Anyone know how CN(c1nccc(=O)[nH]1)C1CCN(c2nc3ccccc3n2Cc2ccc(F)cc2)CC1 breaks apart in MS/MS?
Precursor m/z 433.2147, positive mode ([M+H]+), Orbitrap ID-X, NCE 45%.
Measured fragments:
# high (over 30%)
109.0449 199.1108 254.1093
# mid (5 to 30%)
132.0683 158.0715 160.0872 165.0900 172.0999 184.0874 198.1029 280.1251 308.1565
